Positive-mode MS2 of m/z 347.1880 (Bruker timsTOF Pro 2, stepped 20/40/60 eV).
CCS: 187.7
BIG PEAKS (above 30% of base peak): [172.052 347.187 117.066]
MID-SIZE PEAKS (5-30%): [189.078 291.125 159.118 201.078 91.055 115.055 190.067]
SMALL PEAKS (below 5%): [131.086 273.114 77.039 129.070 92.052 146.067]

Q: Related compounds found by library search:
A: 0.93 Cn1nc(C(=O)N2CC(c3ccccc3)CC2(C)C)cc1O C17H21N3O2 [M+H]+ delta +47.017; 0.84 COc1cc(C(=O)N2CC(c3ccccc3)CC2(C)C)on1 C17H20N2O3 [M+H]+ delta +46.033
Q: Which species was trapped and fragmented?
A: [M+H]+
Q: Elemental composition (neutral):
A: C21H22N4O
Q: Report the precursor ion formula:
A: C21H23N4O+
Q: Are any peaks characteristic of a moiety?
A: 91.055 = benzyl/tropylium, 77.039 = phenyl
Q: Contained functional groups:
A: amide, benzene ring, pyrrolidine
Q: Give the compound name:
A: 3-(2,2-dimethyl-4-phenylpyrrolidine-1-carbonyl)-1-phenyl-1H-1,2,4-triazole
Q: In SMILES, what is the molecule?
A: CC1(C)CC(c2ccccc2)CN1C(=O)c1ncn(-c2ccccc2)n1
